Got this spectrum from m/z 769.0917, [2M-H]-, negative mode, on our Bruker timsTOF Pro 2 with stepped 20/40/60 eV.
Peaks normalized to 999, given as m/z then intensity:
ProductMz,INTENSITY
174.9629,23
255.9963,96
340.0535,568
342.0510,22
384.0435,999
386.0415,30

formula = C15H16ClN3O5S
groups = carboxylic acid; sulfonamide; benzene ring; pyrazole; aryl chloride
smiles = O=C(O)c1ccc(S(=O)(=O)Nc2ccn(C3CCOCC3)n2)c(Cl)c1
